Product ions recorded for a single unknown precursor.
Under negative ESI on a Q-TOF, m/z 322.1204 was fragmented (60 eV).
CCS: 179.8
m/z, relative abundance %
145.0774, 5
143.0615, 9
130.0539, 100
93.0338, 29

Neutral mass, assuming [M-H]-: 322.1204 + 1.0073 = 323.1277 Da.
Formula: C18H17N3O3, +2.1 ppm, RDBE 12 (one of 43 candidates at 10 ppm).
Fragments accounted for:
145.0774 C9H9N2-, loss of C9H7NO3
143.0615 C9H7N2-, loss of C9H9NO3
130.0539 C8H6N2-, loss of C10H10NO3
93.0338 C6H5O-, loss of C12H11N3O2
So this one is 2-hydroxy-N-{1-[(methylcarbamoyl)methyl]-1H-indol-6-yl}benzamide, C18H17N3O3, with SMILES CNC(=O)Cn1ccc2ccc(NC(=O)c3ccccc3O)cc21.
